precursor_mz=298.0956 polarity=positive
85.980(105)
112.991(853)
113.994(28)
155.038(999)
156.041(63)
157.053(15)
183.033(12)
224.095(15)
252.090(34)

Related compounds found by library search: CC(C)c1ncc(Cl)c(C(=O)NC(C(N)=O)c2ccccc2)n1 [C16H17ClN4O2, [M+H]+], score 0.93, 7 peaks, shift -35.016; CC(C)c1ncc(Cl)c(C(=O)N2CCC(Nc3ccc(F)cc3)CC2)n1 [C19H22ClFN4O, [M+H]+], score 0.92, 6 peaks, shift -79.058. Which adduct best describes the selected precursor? [M+H]+. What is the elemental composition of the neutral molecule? C13H16ClN3O3. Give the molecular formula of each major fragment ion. 252.090 C12H15ClN3O+, 155.038 C7H8ClN2+, 112.991 C4H2ClN2+. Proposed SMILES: CC(C)c1ncc(Cl)c(C(=O)N2CCCC2C(=O)O)n1. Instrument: Bruker timsTOF Pro 2. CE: 40 eV. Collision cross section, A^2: 161.7.
